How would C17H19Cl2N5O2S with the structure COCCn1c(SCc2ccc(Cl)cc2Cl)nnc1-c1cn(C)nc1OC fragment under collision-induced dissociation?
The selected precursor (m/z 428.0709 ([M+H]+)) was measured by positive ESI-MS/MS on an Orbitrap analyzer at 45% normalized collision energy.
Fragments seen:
59.049	10	C3H7O+
136.050	3
158.976	35	C7H5Cl2+
160.061	2	C7H6N5+
166.030	9
178.072	2	C7H8N5O+
182.049	11	C6H8N5S+
183.057	3
192.033	3	C7H6N5S+
193.041	24
210.044	11	C7H8N5OS+
211.052	100
334.052	4	C14H13ClN5OS+
370.029	3	C14H14Cl2N5OS+
428.070	4	C17H20Cl2N5O2S+
